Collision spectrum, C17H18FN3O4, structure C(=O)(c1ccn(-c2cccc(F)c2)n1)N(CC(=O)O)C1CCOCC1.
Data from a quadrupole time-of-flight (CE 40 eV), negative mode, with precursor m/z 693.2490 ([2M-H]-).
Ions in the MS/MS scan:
161.052[26] C9H6FN2- / 346.121[100] C17H17FN3O4-
